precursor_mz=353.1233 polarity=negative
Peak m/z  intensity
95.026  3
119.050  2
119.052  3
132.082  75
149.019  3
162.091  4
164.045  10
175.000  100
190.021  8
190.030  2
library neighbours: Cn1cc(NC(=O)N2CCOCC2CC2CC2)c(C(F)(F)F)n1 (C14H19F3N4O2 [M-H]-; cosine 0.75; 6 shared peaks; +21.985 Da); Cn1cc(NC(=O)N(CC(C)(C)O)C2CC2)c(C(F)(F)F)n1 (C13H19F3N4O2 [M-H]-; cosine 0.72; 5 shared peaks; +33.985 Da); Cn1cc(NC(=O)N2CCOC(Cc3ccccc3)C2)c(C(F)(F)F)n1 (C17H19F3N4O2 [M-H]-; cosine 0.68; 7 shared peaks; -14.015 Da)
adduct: [M-H]-
neutral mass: 354.1304
formula: C16H17F3N4O2
precursor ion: C16H16F3N4O2-
fragments: 164.045 C5H5F3N3-; 162.091 C10H12NO-; 132.082 C9H10N-
name: N-[1-methyl-3-(trifluoromethyl)-1H-pyrazol-4-yl]-2-phenylmorpholine-4-carboxamide
smiles: Cn1cc(NC(=O)N2CCOC(c3ccccc3)C2)c(C(F)(F)F)n1
instrument: Bruker timsTOF Pro 2
collision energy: 40 eV
ccs: 181.5
